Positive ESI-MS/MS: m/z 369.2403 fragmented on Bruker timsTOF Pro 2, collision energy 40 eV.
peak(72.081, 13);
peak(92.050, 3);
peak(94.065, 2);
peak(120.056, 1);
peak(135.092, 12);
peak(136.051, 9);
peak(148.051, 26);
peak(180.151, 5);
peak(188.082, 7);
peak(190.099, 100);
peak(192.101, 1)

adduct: [M+H]+
neutral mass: 368.2325
candidate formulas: C20H28N6O (+1.5 ppm), C16H36N2O5S (-4.0 ppm), C18H38FO2PS (+4.4 ppm), C22H34F2S (-5.2 ppm), C19H35ClF2O2 (+9.9 ppm); 36 CHNOPSFCl formulas within 10 ppm
formula: C20H28N6O
fragments: 190.099 C10H12N3O+; 148.051 C7H6N3O+; 72.081 C4H10N+
smiles: c1cncc(CN(CCN(C)C)C(=O)Nc2cccnc2N2CCCC2)c1
